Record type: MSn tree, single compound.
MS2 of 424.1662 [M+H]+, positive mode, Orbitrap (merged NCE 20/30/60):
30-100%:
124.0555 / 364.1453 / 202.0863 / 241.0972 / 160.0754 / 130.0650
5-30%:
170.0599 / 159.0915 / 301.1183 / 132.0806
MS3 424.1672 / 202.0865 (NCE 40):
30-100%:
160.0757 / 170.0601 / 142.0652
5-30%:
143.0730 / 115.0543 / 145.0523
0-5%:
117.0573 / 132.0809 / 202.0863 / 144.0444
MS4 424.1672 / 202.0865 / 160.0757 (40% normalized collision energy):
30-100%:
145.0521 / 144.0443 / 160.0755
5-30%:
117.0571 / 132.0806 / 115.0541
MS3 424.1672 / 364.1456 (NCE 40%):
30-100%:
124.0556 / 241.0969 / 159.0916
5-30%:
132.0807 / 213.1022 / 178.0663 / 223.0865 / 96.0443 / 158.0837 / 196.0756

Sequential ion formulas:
C23H23FN3O4+, minus C11H11FN2O2 gives C12H12NO2+, minus C2H2O gives C10H10NO+
C23H23FN3O4+, minus C2H4O2 gives C21H19FN3O2+
formula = C23H22FN3O4
class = Hybrid peptides
smiles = COC(=O)C(Cc1c[nH]c2ccccc12)NC(=O)C1CC(=O)N(c2ccccc2F)C1
name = EiM08-09419
